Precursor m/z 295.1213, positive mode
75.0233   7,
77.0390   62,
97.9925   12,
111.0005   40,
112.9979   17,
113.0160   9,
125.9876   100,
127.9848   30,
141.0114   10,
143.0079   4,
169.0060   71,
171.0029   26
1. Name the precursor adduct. [M+H]+
2. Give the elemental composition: C15H19ClN2O2
3. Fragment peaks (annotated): 169.0060 C8H6ClO2+; 125.9876 C6H3ClO+; 111.0005 C6H4Cl+; 97.9925 C5H3Cl+; 77.0390 C6H5+
4. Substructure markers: 77.0390 = phenyl
5. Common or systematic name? rac-(3aR,6aS)-2-(2-chloro-4-methoxybenzoyl)-3a-methyl-octahydropyrrolo[3,4-c]pyrrole
6. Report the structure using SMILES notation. COc1ccc(C(=O)N2CC3CNCC3(C)C2)c(Cl)c1
7. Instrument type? Bruker timsTOF Pro 2
8. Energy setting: 60 eV
9. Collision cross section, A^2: 165.5
